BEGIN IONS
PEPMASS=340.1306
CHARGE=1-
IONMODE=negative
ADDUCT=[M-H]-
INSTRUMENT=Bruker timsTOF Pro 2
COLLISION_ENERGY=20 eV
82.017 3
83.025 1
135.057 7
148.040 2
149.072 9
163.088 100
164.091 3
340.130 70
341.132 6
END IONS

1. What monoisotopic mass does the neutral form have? 341.1376
2. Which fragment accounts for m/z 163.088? C9H11N2O-
3. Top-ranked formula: C18H19N3O4
4. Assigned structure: O=C(Cn1cnc(C2CCC2)cc1=O)NCc1ccc2c(c1)OCO2
